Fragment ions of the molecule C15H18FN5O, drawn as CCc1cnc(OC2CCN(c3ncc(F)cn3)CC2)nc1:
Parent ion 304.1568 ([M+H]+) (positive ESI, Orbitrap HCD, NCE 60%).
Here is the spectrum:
55.054 : 23
65.038 : 2
67.054 : 7
99.035 : 4
114.046 : 6
115.030 : 12
124.030 : 9
125.071 : 7
126.046 : 100
138.046 : 5
142.041 : 2
152.062 : 81
165.070 : 3
178.077 : 9
180.093 : 15
